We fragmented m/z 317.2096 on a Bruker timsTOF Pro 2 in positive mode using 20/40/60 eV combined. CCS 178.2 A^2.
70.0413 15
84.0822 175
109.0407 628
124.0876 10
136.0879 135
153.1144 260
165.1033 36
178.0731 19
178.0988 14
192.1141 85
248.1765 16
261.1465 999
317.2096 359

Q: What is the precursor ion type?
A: [M+H]+
Q: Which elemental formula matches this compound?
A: C16H24N6O
Q: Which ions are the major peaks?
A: 261.1465 C12H17N6O+; 192.1141 C10H14N3O+; 165.1033 C9H13N2O+; 153.1144 C7H13N4+; 136.0879 C7H10N3+; 109.0407 C5H5N2O+; 84.0822 C5H10N+
Q: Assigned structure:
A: Cc1cc(C(=O)N2CCCCC2c2nc[nH]n2)nn1C(C)(C)C
